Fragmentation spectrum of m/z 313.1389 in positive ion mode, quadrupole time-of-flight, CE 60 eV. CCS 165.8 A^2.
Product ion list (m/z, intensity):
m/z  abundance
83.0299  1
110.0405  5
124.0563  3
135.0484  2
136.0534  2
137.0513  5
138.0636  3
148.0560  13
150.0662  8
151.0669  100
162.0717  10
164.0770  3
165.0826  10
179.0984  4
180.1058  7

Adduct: [M+H]+. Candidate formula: C15H21FN2O2S. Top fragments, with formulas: 165.0826 C9H10FN2+, 162.0717 C10H9FN+, 151.0669 C8H8FN2+, 148.0560 C9H7FN+, 110.0405 C6H5FN+. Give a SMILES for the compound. CN1CCCN(CC2CCS(=O)(=O)C2)c2cc(F)ccc21.
